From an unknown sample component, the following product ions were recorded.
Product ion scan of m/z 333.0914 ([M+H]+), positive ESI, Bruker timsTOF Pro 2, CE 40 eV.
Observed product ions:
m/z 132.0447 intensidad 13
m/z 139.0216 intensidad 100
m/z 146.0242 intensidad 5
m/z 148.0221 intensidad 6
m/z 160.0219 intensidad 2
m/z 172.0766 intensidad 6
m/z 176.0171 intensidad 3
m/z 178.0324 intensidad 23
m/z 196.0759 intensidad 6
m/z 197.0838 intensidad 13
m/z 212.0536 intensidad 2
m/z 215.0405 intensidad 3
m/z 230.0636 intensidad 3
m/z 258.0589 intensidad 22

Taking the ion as [M+H]+, the neutral mass is 333.0914 - 1.0073 = 332.0841 Da.
Taking C16H16N2O4S from the 90 candidates at 10 ppm (+3.1 ppm error, RDBE 10).
Main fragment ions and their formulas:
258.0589 C14H12NO2S+, loss of glycine (C2H5NO2)
215.0405 C12H9NOS+, loss of C4H8NO3
146.0242 C8H4NO2+, loss of C8H13NO2S
139.0216 C7H7OS+, loss of C9H10N2O3
132.0447 C8H6NO+, loss of C8H11NO3S
In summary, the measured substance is Cc1cc(C(=O)Nc2cccc(C(=O)NCC(=O)O)c2)sc1C, of composition C16H16N2O4S.
